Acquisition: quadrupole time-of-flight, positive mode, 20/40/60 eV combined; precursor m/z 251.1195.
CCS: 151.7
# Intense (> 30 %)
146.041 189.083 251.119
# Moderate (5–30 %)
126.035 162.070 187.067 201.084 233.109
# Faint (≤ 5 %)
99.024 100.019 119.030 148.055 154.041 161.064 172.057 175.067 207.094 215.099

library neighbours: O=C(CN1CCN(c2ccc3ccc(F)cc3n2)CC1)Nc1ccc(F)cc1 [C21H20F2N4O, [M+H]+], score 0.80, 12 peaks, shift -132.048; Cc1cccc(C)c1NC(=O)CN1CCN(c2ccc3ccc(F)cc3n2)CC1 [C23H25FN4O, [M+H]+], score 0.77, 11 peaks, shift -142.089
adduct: [M+H]+
formula: C13H15FN2O2
fragments: 233.109 C13H14FN2O+; 215.099 C13H12FN2+; 201.084 C12H10FN2+; 189.083 C11H10FN2+; 187.067 C11H8FN2+; 175.067 C10H8FN2+; 148.055 C9H7FN+; 146.041 C9H5FN+
smiles: OCCN(CCO)c1ccc2ccc(F)cc2n1
